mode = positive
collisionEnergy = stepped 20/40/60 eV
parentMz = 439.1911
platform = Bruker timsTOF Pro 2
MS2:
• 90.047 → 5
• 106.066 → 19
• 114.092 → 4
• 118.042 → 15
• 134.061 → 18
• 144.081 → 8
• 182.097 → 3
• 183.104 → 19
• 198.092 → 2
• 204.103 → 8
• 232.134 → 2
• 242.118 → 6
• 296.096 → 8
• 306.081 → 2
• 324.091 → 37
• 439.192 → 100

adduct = [M+H]+
formula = C21H30N2O6S
smiles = COC(=O)C1(NC(=O)c2ccc(CN3CC(C)OC(C)C3)cc2)CCS(=O)(=O)CC1
name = methyl 4-{4-[(2,6-dimethylmorpholin-4-yl)methyl]benzamido}-1,1-dioxo-1lambda6-thiane-4-carboxylate
